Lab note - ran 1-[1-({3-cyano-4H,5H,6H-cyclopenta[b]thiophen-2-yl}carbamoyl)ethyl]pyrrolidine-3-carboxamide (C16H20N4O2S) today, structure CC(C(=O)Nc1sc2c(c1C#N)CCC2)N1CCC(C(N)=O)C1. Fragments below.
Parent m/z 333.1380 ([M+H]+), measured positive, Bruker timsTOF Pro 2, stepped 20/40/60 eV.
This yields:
94.065	0.03
96.081	0.23
98.060	0.03
124.076	0.24
141.103	1.00
333.139	0.20
CCS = 180.7
